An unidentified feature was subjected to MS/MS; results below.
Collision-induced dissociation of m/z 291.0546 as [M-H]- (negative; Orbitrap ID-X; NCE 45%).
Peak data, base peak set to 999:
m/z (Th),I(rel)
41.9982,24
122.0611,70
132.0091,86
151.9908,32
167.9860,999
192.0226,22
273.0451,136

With [M-H]- as the ion type, we get M = 291.0546 + 1.0073 = 292.0619.
Elemental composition C14H13ClN2O3 (+1.4 ppm, RDBE 9), picked from 30 formulas within 5 ppm.
Consistent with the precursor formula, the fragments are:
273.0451 C14H10ClN2O2-, loss of water (H2O)
167.9860 C7H3ClNO2-, loss of C7H9NO
151.9908 C7H3ClNO-, loss of C7H9NO2
132.0091 C7H2NO2-, loss of C7H10ClNO
122.0611 C7H8NO-, loss of C7H4ClNO2
Proposed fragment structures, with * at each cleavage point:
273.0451 *c1cc(Cl)ccc1NC(=O)c1cc(CC)[nH]c(=O)c1
167.9860 *C(=O)Nc1ccc(Cl)cc1O
151.9908 *C(=O)Nc1ccc(Cl)cc1*
122.0611 *c1cc(CC)[nH]c(=O)c1
Best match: CCc1cc(C(=O)Nc2ccc(Cl)cc2O)cc(=O)[nH]1 [C14H13ClN2O3]
